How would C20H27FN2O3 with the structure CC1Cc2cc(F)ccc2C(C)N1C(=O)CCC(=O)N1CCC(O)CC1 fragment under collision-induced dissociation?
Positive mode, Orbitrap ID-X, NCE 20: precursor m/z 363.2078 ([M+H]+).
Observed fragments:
strong (>30%): 262.124 189.071 184.097
weak (<5%): 363.207 180.102
